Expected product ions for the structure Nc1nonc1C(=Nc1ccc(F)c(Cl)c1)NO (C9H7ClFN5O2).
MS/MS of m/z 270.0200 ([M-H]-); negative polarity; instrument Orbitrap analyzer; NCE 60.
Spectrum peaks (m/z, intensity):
41.0141 / 24
41.9981 / 999
57.0090 / 58
66.0094 / 43
89.0030 / 26
93.0142 / 44
108.9848 / 28
109.0092 / 122
113.0142 / 67
128.9911 / 67
133.0206 / 164
144.9860 / 437
158.0158 / 39
168.9973 / 241
193.9926 / 116
